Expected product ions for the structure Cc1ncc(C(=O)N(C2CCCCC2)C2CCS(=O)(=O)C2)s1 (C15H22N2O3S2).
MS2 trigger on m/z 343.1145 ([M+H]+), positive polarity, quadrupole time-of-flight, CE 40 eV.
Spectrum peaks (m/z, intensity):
(83.0864, 3) "C6H11+"
(98.0064, 46) "C4H4NS+"
(100.0220, 12) "C4H6NS+"
(126.0012, 100) "C5H4NOS+"
(167.0279, 4) "C7H7N2OS+"
(168.0350, 5) "C7H8N2OS+"
(169.0434, 10) "C7H9N2OS+"
(261.0367, 6) "C9H13N2O3S2+"
